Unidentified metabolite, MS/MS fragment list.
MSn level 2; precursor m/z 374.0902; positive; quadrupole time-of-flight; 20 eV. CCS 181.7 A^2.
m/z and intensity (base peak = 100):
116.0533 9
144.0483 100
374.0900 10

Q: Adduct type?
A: [M+H]+
Q: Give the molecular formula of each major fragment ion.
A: 144.0483 C6H10NOS+, 116.0533 C5H10NS+
Q: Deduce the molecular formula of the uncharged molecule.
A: C14H14F3N5O2S
Q: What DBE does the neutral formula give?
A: 9
Q: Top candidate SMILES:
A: O=C1NCCCCC1Sc1nnnn1-c1ccc(OC(F)(F)F)cc1
